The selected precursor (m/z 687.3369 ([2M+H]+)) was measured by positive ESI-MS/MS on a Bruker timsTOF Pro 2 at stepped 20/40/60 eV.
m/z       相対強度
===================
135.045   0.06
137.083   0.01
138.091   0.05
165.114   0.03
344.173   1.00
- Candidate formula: C17H21N5O3
- Deduced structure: Cc1nnc2n1CCN(C(C)C(=O)NCc1ccc3c(c1)OCO3)C2
